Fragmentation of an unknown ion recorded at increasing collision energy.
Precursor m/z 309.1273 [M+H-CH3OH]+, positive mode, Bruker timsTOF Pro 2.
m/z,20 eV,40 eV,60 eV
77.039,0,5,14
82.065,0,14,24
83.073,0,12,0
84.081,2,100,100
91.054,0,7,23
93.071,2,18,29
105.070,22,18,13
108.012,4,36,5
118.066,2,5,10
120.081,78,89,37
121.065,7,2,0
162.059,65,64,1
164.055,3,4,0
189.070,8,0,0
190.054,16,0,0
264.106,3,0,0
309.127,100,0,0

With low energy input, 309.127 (C15H21N2O3S+) is the prominent product ion; with high energy input, 84.081 (C5H10N+) is.
Q: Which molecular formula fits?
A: C16H24N2O4S
Q: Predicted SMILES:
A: COCc1ccccc1CNC(=O)C1CCN(S(C)(=O)=O)CC1
Q: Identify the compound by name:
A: 1-methanesulfonyl-N-{[2-(methoxymethyl)phenyl]methyl}piperidine-4-carboxamide
